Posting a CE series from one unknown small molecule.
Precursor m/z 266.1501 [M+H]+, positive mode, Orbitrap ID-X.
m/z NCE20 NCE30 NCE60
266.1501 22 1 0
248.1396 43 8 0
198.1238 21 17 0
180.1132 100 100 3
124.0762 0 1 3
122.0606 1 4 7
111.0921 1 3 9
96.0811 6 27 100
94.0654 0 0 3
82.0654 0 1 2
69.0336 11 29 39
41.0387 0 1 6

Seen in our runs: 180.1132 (C9H14N3O+) tops the low-energy scan, 96.0811 (C6H10N+) tops the high-energy scan.
{"fragments": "248.1396 C13H18N3O2+; 198.1238 C9H16N3O2+; 180.1132 C9H14N3O+; 96.0811 C6H10N+; 69.0336 C4H5O+", "formula": "C13H19N3O3", "smiles": "Cc1noc(CC2(O)CCCN(C(=O)C3CC3)C2)n1"}
